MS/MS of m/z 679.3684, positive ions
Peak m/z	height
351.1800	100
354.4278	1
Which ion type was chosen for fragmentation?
[2M+Na]+
Formula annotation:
C18H24N4O2
Assign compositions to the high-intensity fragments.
351.1800 C18H24N4NaO2+
Instrument:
Bruker timsTOF Pro 2
CE:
stepped 20/40/60 eV
Collision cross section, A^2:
247.8
